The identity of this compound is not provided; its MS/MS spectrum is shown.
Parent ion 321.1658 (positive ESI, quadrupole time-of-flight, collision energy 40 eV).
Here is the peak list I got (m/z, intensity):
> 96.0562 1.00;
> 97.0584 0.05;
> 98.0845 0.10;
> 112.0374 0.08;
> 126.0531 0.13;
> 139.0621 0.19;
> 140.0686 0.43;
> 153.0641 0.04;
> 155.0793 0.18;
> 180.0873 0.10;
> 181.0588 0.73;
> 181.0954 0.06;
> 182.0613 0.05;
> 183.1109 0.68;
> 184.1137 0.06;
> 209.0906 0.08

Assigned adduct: [M+H]+. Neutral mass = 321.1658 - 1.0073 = 320.1585 Da.
Accurate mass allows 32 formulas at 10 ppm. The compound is C12H19F3N6O (+4.0 ppm, 5 rings plus double bonds).
Which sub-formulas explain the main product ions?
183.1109 C7H14F3N2+, loss of C5H6N4O
181.0588 C6H8F3N2O+, loss of C6H12N4
155.0793 C5H10F3N2+, loss of C7H10N4O
140.0686 C5H9F3N+, loss of C7H11N5O
139.0621 C5H7N4O+, loss of C7H13F3N2
These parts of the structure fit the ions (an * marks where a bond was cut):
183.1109 *N1CCCN(CC(F)(F)F)CC1
139.0621 *C(=O)NCc1ncn(C)n1
These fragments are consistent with N-[(1-methyl-1H-1,2,4-triazol-3-yl)methyl]-4-(2,2,2-trifluoroethyl)-1,4-diazepane-1-carboxamide, C12H19F3N6O (Cn1cnc(CNC(=O)N2CCCN(CC(F)(F)F)CC2)n1).
